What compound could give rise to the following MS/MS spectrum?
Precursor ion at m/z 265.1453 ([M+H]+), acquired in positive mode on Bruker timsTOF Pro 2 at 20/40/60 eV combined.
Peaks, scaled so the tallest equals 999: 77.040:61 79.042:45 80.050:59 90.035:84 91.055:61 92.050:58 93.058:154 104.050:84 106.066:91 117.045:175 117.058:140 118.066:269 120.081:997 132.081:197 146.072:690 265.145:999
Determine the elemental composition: C16H16N4. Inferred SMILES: Cc1nc(N2CCC(c3ccncc3)C2)ccc1C#N.
